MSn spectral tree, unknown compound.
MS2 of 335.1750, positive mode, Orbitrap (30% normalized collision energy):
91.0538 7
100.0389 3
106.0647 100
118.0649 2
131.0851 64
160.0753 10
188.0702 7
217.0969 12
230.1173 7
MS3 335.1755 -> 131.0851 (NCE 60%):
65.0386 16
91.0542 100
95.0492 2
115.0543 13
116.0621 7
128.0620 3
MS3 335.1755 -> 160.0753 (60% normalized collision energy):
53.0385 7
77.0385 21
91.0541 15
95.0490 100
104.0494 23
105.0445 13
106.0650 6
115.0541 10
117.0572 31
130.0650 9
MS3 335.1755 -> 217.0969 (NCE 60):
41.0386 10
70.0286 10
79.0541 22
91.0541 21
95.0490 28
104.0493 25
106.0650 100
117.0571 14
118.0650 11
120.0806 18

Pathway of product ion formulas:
C21H23N2O2+ -(C11H12N2O2)-> C10H11+
C21H23N2O2+ -(C11H13NO)-> C10H10NO+
C21H23N2O2+ -(C9H10)-> C12H13N2O2+
Adduct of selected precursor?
[M+H]+
Best-fit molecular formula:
C21H22N2O2
Structure, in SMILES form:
O=C(NCC1CC1c1ccccc1)C1CC(=O)N(c2ccccc2)C1
